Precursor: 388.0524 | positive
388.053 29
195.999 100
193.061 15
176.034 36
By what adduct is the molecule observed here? [M+H]+. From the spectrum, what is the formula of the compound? C18H14ClN3O3S. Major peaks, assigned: 195.999 C9H7ClNS+, 193.061 C9H9N2O3+, 176.034 C9H6NO3+. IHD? 13. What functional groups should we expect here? amide, lactam, benzene ring, thiazole, aryl chloride. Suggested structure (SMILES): O=C1COc2ccc(C(=O)NCCc3nc4cc(Cl)ccc4s3)cc2N1. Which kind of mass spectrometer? Bruker timsTOF Pro 2. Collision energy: 20 eV. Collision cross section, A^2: 194.6.
